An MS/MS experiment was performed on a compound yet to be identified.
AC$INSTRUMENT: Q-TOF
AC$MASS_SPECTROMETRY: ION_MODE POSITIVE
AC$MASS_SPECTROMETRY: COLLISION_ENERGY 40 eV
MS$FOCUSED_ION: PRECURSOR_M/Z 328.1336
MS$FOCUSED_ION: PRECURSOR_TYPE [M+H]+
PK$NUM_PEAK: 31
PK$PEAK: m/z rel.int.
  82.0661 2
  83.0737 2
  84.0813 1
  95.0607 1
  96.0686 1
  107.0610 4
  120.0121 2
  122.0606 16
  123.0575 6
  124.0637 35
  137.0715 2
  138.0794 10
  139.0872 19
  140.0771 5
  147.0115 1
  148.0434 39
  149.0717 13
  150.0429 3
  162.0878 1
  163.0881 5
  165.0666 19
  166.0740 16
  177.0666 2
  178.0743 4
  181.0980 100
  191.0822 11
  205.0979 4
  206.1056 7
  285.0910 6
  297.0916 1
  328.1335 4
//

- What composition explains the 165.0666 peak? C8H9N2O2+
- Assign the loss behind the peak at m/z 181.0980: C5H9NO2S
- Determine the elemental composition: C14H21N3O4S
- Write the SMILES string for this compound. COc1ccc(NC(=O)CC2CS(=O)(=O)CCN2C)c(C)n1
- Compound: N-(6-methoxy-2-methylpyridin-3-yl)-2-(4-methyl-1,1-dioxo-1lambda6-thiomorpholin-3-yl)acetamide
